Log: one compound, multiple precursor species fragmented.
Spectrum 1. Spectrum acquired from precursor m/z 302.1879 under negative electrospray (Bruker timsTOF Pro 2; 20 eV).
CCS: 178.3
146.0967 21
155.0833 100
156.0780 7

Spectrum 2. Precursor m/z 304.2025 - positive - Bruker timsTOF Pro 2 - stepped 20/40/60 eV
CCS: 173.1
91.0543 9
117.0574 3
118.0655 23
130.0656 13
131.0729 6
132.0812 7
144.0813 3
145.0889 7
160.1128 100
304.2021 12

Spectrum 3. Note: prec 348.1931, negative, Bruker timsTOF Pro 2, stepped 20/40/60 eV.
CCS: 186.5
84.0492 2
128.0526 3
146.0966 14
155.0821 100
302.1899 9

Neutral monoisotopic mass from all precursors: 303.1952 from 302.1879 as [M-H]-; 303.1952 from 304.2025 as [M+H]+; 303.1949 from 348.1931 as [M+HCOO]-.
Which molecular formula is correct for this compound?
C17H25N3O2
Product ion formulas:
from the [M+H]+ precursor, 160.1128 C11H14N+; 132.0812 C9H10N+; 130.0656 C9H8N+; 118.0655 C8H8N+; 91.0543 C7H7+
Top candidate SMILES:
CCNC(=O)CNC(=O)CCN1c2ccccc2CCC1C
